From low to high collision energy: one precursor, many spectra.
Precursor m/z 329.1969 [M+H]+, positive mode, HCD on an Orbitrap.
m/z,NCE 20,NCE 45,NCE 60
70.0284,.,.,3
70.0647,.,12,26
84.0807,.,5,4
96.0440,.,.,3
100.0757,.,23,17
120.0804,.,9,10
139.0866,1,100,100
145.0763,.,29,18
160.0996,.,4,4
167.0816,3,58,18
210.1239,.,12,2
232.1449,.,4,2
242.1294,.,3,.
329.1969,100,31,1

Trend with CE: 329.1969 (C18H25N4O2+) dominant early, 139.0866 (C7H11N2O+) dominant late.
FORMULA	C18H24N4O2
SMILES	O=C1C2CCCN2C(=O)N1CCN1CCN(c2ccccc2)CC1
